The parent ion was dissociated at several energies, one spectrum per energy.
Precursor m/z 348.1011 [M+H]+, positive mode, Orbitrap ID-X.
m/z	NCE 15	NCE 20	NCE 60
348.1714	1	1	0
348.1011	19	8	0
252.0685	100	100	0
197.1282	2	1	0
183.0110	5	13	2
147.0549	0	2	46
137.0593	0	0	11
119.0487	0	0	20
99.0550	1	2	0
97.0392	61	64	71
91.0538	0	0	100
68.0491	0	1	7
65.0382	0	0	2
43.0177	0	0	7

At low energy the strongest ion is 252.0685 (C12H14NO3S+), but at high energy 91.0538 (C7H7+) outgrows it.
{"formula": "C16H17N3O4S", "smiles": "CC(=O)c1ccc(S(=O)(=O)N2CCC(Oc3ncccn3)C2)cc1"}
